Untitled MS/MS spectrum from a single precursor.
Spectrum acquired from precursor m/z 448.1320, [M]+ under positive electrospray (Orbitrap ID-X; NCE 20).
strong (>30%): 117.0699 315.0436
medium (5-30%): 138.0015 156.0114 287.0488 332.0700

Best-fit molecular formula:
C24H22N3O4S+
Elucidated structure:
COc1ccccc1N1C(=O)C2SC=CC2=[N+](CC(=O)NC2CCc3ccccc32)C1=O
